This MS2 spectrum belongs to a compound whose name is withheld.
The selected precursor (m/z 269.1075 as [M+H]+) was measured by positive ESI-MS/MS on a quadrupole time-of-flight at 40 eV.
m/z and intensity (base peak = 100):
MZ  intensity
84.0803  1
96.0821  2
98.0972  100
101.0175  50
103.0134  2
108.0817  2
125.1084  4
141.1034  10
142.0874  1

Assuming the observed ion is [M+H]+, M is 269.1075 - 1.0073 = 268.1002 Da.
formula_candidates=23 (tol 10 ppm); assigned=C11H16N4O2S; error=+3.1 ppm; rdbe=6
The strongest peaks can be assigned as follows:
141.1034 C7H13N2O+, loss of C4H4N2OS
125.1084 C7H13N2+, loss of C4H4N2O2S
101.0175 C3H5N2S+, loss of C8H12N2O2
98.0972 C6H12N+, loss of C5H5N3O2S
Assign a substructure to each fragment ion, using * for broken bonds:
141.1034 *N1CCC(C)CC1C(N)=O
101.0175 *c1snnc1C
98.0972 *C1CC(C)CCN1*
In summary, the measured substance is Cc1nnsc1C(=O)N1CCC(C)CC1C(N)=O, of composition C11H16N4O2S.
